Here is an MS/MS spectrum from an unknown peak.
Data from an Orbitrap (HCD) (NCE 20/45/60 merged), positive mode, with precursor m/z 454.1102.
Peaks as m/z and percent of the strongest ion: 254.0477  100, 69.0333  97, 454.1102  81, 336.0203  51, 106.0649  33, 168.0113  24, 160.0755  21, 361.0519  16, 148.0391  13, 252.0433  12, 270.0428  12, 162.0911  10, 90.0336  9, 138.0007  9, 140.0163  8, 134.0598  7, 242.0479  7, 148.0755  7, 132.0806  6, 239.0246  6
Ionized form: [M+H]+. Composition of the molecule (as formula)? C19H23N3O6S2. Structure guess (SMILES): COc1ccc(N2C(=O)C(C)CS2(=O)=O)cc1S(=O)(=O)N(C)CCc1ccncc1.
